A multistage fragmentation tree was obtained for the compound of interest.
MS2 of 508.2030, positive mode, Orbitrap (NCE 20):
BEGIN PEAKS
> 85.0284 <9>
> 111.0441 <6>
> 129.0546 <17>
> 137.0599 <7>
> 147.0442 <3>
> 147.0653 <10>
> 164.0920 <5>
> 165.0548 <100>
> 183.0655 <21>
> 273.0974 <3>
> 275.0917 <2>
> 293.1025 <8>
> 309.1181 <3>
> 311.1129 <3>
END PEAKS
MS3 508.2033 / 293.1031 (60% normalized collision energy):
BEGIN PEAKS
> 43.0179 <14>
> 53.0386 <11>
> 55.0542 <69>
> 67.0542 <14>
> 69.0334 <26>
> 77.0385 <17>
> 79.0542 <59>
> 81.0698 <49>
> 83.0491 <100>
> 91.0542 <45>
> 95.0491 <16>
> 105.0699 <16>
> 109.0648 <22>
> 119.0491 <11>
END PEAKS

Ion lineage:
C21H34NO13+, minus C6H17NO7 gives C15H17O6+
1. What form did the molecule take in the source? [M+NH4]+
2. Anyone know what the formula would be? C21H30O13
3. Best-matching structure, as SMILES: CC1=CC(=O)C2(OC3OC(C)C(O)C(O)C3O)C=COC(OC3OC(CO)C(O)C(O)C3O)C12
4. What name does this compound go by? Teucardoside
5. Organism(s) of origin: Teucrium polium, Teucrium hircanicum, among others
